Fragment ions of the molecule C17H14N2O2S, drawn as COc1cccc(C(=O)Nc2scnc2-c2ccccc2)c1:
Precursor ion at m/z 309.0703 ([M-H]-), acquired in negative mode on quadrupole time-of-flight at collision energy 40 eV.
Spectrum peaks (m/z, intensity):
# MZ	Relative intensity
135.999	3.9
141.045	13.8
147.015	4.6
163.994	5.1
173.017	13.3
174.026	100.0
177.997	2.2
232.064	4.9
233.071	2.3
250.033	2.3
261.067	73.2
294.047	2.2
309.070	4.9
